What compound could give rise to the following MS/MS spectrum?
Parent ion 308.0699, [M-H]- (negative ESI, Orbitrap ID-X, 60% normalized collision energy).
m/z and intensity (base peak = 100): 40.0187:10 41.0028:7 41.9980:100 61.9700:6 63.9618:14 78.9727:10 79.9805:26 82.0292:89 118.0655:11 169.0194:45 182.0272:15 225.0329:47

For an [M-H]- ion, the uncharged species has mass 308.0699 + 1.0073 = 309.0772 Da.
With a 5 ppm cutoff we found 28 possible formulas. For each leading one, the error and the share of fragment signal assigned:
C8H16ClN7O2S -1.0 ppm, 100%
C13H15N3O4S -3.7 ppm, 100%
C11H14F3N3O2S +4.2 ppm, 88%
C9H11N9O2S +5.0 ppm, 88%
Result: C13H15N3O4S (-3.7 ppm, RDBE 8). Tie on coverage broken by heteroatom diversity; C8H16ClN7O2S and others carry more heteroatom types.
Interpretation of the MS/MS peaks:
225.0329 C9H9N2O3S-, loss of C4H5NO
182.0272 C8H8NO2S-, loss of C5H6N2O2
169.0194 C7H7NO2S-, loss of C6H7N2O2
118.0655 C8H8N-, loss of C5H6N2O4S
82.0292 C4H4NO-, loss of C9H10N2O3S
79.9805 H2NO2S-, loss of C13H12N2O2
63.9618 O2S-, loss of C13H14N3O2
41.9980 CNO-, loss of C12H14N2O3S; cyanate
40.0187 C2H2N-, loss of C11H12N2O4S
Matched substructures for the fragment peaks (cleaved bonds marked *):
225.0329 *C(=O)NCCc1ccc(S(N)(=O)=O)cc1
182.0272 *CCc1ccc(S(N)(=O)=O)cc1
169.0194 *Cc1ccc(S(N)(=O)=O)cc1
118.0655 *NCCc1ccc(*)cc1
Conclusion: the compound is Cc1cc(C(=O)NCCc2ccc(S(N)(=O)=O)cc2)no1, formula C13H15N3O4S.
